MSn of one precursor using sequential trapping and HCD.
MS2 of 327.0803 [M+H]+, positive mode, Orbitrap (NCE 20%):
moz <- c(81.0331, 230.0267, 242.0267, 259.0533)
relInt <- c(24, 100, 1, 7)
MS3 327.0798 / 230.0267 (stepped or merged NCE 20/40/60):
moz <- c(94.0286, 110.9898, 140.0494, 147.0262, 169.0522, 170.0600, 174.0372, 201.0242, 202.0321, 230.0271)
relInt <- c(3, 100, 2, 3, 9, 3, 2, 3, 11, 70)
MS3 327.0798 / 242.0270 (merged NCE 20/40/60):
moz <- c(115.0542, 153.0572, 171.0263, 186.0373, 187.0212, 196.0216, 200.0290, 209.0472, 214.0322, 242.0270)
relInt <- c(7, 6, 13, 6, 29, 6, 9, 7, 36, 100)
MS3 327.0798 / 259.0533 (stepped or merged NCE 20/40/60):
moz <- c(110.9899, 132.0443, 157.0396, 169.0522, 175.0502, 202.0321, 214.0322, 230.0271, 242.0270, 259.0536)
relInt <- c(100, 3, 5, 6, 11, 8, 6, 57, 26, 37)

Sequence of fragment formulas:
C17H15N2O3S+, minus C5H7NO gives C12H8NO2S+
C17H15N2O3S+, minus C4H7NO gives C13H8NO2S+
C17H15N2O3S+, minus C4H4O gives C13H11N2O2S+
1. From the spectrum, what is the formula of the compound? C17H14N2O3S
2. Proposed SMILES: O=C(NCc1ccco1)c1cccc(NC(=O)c2cccs2)c1
